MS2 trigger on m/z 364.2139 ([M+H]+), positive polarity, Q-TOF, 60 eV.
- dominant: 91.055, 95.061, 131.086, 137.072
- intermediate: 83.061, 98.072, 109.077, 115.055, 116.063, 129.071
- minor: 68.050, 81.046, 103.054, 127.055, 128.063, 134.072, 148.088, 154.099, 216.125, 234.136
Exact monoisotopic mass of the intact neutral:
363.2059
What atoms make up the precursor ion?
C21H26N5O+
Can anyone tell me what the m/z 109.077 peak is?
C6H9N2+
What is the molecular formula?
C21H25N5O
Structural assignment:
Cc1cnn(C2CCCc3ccccc32)c1NC(=O)CCc1cncn1C
